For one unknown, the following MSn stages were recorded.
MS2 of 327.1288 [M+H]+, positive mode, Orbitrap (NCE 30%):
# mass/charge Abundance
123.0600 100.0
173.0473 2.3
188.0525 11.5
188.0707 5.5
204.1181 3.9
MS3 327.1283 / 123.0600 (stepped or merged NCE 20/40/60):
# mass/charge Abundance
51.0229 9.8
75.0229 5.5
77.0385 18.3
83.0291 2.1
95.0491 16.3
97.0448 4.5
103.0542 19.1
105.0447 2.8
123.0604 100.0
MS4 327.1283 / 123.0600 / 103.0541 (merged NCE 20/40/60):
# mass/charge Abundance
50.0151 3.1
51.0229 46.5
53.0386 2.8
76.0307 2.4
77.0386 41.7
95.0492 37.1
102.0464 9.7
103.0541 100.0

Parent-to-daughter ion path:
C14H20FN4O2S+, minus C6H12N4O2S gives C8H8F+, minus FH gives C8H7+
FORMULA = C14H19FN4O2S
SMILES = Cc1cc(F)ccc1Cn1cc(C(C)(C)NS(C)(=O)=O)nn1
